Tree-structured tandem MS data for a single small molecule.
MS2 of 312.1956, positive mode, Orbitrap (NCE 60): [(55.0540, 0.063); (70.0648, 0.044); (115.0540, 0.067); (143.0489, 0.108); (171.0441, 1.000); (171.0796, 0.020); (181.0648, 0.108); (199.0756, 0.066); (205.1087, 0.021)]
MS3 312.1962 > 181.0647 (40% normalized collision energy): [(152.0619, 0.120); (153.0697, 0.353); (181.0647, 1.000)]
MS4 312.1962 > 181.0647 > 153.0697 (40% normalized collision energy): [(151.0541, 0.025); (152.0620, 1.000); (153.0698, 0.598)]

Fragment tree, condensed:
C20H26NO2+ -(C7H17NO)-> C13H9O+ -(CO)-> C12H9+
ADDUCT	[M+H]+
FORMULA	C20H25NO2
SMILES	CCOc1ccc2ccccc2c1C(=O)NC1CCCCCC1
